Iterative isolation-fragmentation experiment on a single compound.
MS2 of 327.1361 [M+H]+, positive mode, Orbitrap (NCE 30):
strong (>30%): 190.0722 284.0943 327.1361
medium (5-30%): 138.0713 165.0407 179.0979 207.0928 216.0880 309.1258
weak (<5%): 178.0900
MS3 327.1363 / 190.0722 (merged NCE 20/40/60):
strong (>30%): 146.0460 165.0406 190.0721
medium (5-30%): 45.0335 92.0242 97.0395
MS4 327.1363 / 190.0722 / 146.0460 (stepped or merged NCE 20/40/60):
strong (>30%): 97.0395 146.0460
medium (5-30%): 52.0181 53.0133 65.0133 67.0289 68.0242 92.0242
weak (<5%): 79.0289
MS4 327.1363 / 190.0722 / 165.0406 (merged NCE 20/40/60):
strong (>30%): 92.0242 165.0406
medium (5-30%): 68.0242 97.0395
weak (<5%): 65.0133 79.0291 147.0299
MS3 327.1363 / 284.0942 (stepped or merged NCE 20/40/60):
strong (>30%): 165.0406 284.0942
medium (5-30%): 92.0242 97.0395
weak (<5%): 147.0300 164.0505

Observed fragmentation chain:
C16H16FN6O+, minus C8H8FN gives C8H8N5O+, minus C2H4O gives C6H4N5+
C16H16FN6O+, minus C2H5N gives C14H11FN5O+
{"formula": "C16H15FN6O", "smiles": "O=C(c1nc2ncccn2n1)N1CCN(c2ccc(F)cc2)CC1"}
